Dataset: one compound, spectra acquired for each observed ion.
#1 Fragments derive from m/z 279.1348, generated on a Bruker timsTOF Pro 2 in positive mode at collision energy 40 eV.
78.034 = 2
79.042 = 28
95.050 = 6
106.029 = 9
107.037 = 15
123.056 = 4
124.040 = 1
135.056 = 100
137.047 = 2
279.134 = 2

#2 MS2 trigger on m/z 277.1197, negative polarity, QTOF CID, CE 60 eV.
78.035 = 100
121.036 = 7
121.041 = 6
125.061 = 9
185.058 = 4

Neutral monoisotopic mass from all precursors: 278.1275 from 279.1348 as [M+H]+; 278.1270 from 277.1197 as [M-H]-.
Question: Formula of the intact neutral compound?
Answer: C14H18N2O4
Question: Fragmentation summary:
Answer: from the [M-H]- precursor, 125.061 C7H9O2-; 121.041 C6H5N2O-; 78.035 C5H4N-
Question: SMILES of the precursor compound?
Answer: O=C(NCC(C(=O)O)C1CCOCC1)c1ccncc1
